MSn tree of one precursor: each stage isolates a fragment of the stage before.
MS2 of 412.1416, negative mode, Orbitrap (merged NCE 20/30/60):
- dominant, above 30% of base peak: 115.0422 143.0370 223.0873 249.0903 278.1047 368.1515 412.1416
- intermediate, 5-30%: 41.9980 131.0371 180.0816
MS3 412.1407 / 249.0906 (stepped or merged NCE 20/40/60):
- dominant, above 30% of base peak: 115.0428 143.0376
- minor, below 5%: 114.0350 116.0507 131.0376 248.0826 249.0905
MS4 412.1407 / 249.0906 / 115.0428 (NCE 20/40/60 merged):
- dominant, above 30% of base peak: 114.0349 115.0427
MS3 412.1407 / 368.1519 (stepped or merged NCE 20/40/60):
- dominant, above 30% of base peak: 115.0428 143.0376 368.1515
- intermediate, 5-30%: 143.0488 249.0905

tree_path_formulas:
C23H18N5O3-, minus C8H7N2O2 gives C15H11N3O-, minus C7H6N2O gives C8H5N-
C23H18N5O3-, minus CO2 gives C22H18N5O-
- Which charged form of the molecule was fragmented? [M-H]-
- Empirical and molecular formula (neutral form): C23H19N5O3
- What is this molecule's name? 4-((4-(4-((Pyridin-3-ylmethyl)carbamoyl)phenyl)-1H-1,2,3-triazol-1-yl)methyl)benzoic acid
- Elucidated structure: O=C(O)c1ccc(Cn2cc(-c3ccc(C(=O)NCc4cccnc4)cc3)nn2)cc1
